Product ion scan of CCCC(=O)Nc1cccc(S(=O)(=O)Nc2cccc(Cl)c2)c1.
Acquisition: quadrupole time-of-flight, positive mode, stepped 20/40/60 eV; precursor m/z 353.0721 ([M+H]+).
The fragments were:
low, up to 5% | 134.097 143.013 289.110 142.006 120.045 219.067 183.092 147.068 99.000
mid, 5 to 30% | 226.053 92.050 156.012 184.099 71.049 133.052 93.057 353.072
high, over 30% | 127.019 162.092
Ion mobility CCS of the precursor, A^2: 178.9
